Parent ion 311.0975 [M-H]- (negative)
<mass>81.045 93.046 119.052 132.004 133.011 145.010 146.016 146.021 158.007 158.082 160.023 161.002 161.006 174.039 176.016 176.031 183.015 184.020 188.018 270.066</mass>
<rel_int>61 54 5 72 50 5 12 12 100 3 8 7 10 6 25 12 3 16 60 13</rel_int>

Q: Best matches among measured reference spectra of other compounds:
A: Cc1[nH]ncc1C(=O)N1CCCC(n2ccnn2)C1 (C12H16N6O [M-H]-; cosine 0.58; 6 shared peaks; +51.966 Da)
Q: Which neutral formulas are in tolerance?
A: C16H16N4OS (+0.9 ppm), C12H21FO6S (+1.6 ppm), C7H16F4N4O5 (-2.9 ppm); 47 CHNOPSFCl formulas within 10 ppm
Q: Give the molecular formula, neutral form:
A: C16H16N4OS
Q: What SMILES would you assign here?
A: c1cnc(CCNC(=O)c2ccc(-c3csc(C)n3)cc2)[nH]1
Q: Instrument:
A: Bruker timsTOF Pro 2
Q: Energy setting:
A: 60 eV
Q: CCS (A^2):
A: 183.6
